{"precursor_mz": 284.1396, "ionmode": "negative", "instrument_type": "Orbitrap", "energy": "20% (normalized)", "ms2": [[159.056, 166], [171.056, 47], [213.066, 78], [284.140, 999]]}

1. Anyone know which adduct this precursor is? [M-H]-
2. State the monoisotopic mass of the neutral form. 285.1477
3. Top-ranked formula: C16H19N3O2
4. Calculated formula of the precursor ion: C16H18N3O2-
5. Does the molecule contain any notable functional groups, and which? amide; benzene ring; pyrimidine
6. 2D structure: CC1CC1NC(=O)CCCc1nc2ccccc2c(=O)[nH]1
